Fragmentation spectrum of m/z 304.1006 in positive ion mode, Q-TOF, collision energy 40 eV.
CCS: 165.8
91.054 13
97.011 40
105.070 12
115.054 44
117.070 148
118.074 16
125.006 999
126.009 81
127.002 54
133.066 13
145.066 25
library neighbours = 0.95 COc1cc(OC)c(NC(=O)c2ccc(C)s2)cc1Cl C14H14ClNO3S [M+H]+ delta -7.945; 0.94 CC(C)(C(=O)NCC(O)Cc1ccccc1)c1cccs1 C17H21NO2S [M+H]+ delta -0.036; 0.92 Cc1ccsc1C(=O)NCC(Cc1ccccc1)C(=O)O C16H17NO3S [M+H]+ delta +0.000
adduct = [M+H]+
neutral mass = 303.0929
candidate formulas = C16H17NO3S (+1.3 ppm), C11H20F3NOS2 (-1.7 ppm), C10H20Cl2FN3O2 (+5.5 ppm), C15H20Cl2FN (-7.8 ppm), C8H14ClN9O2 (-8.5 ppm); 46 CHNOPSFCl formulas within 10 ppm
formula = C16H17NO3S
fragments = 125.006 C6H5OS+, 117.070 C9H9+, 115.054 C9H7+
smiles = Cc1ccc(C(=O)NCC(Cc2ccccc2)C(=O)O)s1
